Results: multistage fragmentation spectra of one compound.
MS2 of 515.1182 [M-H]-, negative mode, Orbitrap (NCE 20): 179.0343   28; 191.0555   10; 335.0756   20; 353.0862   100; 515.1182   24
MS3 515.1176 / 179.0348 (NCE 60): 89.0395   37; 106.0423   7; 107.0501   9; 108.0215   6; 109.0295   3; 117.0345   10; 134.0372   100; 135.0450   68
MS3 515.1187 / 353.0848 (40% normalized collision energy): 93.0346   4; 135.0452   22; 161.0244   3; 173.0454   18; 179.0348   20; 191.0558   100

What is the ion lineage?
C25H23O12-, minus C16H16O8 gives C9H7O4-
FORMULA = C25H24O12
CLASS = Organooxygen compounds / Alcohols and polyols
SMILES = Oc1cc(C=CC(=O)OC2(C(=O)O)CC(O)C(O)C(OC(=O)C=Cc3ccc(O)c(O)c3)C2)ccc1O
NAME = Cynarin
